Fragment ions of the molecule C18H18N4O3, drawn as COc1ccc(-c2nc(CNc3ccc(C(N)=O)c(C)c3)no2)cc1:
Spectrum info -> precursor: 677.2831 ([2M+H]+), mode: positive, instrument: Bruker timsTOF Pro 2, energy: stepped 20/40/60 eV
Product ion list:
120.0819:4[C8H10N+] 135.0449:24 146.0614:2[C9H8NO+] 163.0877:69[C9H11N2O+] 296.1404:17[C17H18N3O2+] 322.1198:36[C18H16N3O3+] 339.1456:100[C18H19N4O3+]
